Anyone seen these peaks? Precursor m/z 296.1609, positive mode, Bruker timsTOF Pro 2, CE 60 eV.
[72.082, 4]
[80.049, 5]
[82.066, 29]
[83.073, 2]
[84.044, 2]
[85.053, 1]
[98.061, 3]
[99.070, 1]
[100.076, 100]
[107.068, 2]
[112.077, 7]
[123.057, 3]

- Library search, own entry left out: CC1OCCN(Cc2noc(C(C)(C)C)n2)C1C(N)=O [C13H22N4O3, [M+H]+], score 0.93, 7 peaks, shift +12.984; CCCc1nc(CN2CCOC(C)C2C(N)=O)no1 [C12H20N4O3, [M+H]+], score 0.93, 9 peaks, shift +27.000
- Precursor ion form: [M+H]+
- What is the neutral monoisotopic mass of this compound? 295.1532
- Possible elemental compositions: C14H21N3O4 (+1.4 ppm), C12H23F2N3OS (+2.1 ppm), C12H18FN7O (-7.0 ppm); 19 CHNOPSFCl formulas within 10 ppm
- Formula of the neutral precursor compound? C14H21N3O4
- Give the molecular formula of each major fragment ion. 112.077 C6H10NO+, 100.076 C5H10NO+, 82.066 C5H8N+
- Indicative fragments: 100.076 = methylene-morpholinium
- Identify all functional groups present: amide, morpholine
- Which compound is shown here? 2-(cyclopropylmethoxy)-1-[(2R,3S)-2-methyl-3-(3-methyl-1,2,4-oxadiazol-5-yl)morpholin-4-yl]ethan-1-one
- SMILES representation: Cc1noc(C2C(C)OCCN2C(=O)COCC2CC2)n1
